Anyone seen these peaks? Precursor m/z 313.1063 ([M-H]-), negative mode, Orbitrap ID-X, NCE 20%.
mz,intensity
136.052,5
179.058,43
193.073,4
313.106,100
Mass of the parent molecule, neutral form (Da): 314.1127
Formula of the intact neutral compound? C14H14N6O3
What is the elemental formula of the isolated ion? C14H13N6O3-
Fragment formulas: 193.073 C8H9N4O2-; 179.058 C7H7N4O2-
Compound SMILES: Cn1c(=O)c2c(ncn2CC(=O)Nc2ccncc2)n(C)c1=O
